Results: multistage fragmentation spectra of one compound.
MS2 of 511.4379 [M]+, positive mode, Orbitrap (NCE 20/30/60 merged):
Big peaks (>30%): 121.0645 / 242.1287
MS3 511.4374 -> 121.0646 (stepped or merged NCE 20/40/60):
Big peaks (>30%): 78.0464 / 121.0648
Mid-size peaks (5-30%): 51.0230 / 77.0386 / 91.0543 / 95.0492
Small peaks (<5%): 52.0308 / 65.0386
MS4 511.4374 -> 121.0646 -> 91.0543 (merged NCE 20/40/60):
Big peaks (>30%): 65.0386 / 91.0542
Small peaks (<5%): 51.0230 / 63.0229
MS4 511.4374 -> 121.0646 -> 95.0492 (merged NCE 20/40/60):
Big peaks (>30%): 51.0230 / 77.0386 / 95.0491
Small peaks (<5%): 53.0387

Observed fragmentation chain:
C32H55N4O+ -(C24H46N4)-> C8H9O+ -(CH2O)-> C7H7+
C32H55N4O+ -(C24H46N4)-> C8H9O+ -(C2H2)-> C6H7O+
Question: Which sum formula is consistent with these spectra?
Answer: C32H55N4O+
Question: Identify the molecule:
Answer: thonzonium
Question: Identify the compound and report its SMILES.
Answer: CCCCCCCCCCCCCCCC[N+](C)(C)CCN(Cc1ccc(OC)cc1)c1ncccn1
